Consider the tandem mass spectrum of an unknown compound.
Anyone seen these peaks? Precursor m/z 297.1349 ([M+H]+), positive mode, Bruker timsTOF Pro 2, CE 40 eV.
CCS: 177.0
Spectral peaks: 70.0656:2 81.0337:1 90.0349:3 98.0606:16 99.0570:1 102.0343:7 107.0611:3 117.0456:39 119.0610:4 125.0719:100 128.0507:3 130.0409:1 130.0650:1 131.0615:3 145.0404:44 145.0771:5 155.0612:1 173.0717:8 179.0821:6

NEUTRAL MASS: 296.1273
PRECURSOR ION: C16H17N4O2+
FRAGMENTS: 173.0717 C10H9N2O+, 145.0404 C8H5N2O+, 125.0719 C6H9N2O+, 117.0456 C7H5N2+, 102.0343 C7H4N+
FORMULA: C16H16N4O2
RDBE: 11
GROUPS: amide, nitrile, benzene ring, pyrimidine
SMILES: Cc1ncn(CCC(=O)Nc2cccc(C#N)c2)c(=O)c1C
